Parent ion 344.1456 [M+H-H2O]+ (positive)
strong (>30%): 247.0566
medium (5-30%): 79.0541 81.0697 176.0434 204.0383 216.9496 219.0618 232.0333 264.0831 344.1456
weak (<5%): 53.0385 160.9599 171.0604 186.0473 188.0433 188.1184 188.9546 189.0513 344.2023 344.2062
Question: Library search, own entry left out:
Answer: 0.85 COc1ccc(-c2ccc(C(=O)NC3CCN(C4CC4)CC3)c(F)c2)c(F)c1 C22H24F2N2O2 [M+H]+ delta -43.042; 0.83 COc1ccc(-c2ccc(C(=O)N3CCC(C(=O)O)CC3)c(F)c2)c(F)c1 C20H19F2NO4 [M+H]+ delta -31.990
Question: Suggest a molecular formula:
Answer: C20H21F2NO3
Question: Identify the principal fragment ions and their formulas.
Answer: 264.0831 C14H12F2NO2+; 247.0566 C14H9F2O2+; 204.0383 C12H6F2O+
Question: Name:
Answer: 2',3-difluoro-N-[2-(1-hydroxycyclobutyl)ethyl]-4'-methoxy-[1,1'-biphenyl]-4-carboxamide
Question: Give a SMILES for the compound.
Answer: COc1ccc(-c2ccc(C(=O)NCCC3(O)CCC3)c(F)c2)c(F)c1
Question: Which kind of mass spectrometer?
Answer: Orbitrap ID-X
Question: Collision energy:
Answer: NCE 20/30/60 merged
